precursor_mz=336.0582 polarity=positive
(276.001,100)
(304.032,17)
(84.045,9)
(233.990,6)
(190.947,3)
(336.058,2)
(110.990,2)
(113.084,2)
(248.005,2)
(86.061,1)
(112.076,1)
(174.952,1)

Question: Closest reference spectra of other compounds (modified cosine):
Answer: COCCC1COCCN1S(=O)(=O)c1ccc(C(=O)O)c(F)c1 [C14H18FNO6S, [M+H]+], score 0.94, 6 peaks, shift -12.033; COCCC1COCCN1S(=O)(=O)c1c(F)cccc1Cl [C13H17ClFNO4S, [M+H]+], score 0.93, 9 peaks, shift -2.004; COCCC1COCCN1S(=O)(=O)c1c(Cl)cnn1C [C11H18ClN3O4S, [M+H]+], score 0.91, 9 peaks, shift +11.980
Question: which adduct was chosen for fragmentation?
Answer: [M+H]+
Question: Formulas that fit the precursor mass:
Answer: C12H15ClFN3O3S (+0.8 ppm), C12H13Cl2F2N5 (-2.0 ppm), C12H17NO6S2 (+3.6 ppm), C9H14F4N3O2PS (+8.6 ppm); 96 CHNOPSFCl formulas within 10 ppm
Question: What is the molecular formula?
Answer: C12H17NO6S2
Question: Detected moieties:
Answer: carboxylic acid, methoxy, sulfonamide, morpholine, thiophene
Question: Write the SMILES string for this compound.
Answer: COCCC1COCCN1S(=O)(=O)c1cc(C(=O)O)cs1
Question: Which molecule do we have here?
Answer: 5-{[3-(2-methoxyethyl)morpholin-4-yl]sulfonyl}thiophene-3-carboxylic acid
Question: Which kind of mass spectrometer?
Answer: Bruker timsTOF Pro 2
Question: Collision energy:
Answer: 20 eV
Question: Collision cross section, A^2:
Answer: 166.5
